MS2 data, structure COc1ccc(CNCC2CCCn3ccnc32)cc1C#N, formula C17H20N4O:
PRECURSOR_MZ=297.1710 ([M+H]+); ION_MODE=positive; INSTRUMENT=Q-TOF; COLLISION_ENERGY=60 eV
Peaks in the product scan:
High, over 30%	91.0546
Mid, 5 to 30%	65.0389, 77.0385, 81.0446, 82.0528, 103.0421, 117.0580, 118.0654, 119.0495, 121.0764, 123.0921, 146.0605
CCS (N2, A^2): 171.3
